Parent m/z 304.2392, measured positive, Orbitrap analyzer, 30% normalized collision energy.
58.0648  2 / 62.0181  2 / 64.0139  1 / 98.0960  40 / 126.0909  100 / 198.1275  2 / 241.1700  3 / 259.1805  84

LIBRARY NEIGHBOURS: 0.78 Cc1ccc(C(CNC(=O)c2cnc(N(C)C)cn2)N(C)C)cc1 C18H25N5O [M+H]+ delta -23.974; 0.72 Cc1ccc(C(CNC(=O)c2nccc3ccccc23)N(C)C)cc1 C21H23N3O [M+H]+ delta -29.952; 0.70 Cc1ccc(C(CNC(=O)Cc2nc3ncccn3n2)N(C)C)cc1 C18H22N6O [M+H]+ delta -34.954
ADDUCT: [M+H]+
NEUTRAL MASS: 303.2311
FORMULA: C18H29N3O
FRAGMENTS: 259.1805 C16H23N2O+; 126.0909 C7H12NO+; 98.0960 C6H12N+
NEUTRAL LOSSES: C2H7N (dimethylamine or ethylamine) to 259.1805
SMILES: Cc1ccc(C(CNC(=O)C2CCCN(C)C2)N(C)C)cc1
